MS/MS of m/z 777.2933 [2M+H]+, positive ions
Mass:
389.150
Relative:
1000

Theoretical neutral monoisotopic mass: 388.1423. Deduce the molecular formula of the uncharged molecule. C23H20N2O4. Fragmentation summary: 389.150 C23H21N2O4+. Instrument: Bruker timsTOF Pro 2. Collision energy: 20 eV. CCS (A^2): 262.4.
